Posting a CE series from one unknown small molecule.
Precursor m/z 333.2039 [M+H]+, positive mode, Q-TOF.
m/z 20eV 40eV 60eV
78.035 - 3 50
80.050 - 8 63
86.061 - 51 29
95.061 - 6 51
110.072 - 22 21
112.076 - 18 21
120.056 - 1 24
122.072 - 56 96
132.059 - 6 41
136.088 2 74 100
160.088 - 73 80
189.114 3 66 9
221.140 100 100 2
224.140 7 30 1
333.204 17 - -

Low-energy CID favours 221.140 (C11H17N4O+), whereas high-energy CID favours 136.088 (C7H10N3+).
Which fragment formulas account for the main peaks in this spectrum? 224.140 C11H18N3O2+, 221.140 C11H17N4O+, 189.114 C10H13N4+, 160.088 C9H10N3+, 136.088 C7H10N3+, 122.072 C6H8N3+, 120.056 C6H6N3+, 112.076 C6H10NO+
Molecular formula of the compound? C16H24N6O2
Structure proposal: COC1CC(c2nc(C3CC3)n[nH]2)N(Cc2noc(C(C)C)n2)C1
